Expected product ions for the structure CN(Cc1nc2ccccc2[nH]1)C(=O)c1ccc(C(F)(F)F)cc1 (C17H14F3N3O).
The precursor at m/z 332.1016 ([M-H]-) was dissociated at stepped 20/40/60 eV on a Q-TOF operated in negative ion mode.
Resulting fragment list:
{"mz": [145.027,332.102,202.049], "RelativeIntensity": [100,75,54]}
Ion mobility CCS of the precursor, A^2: 175.7
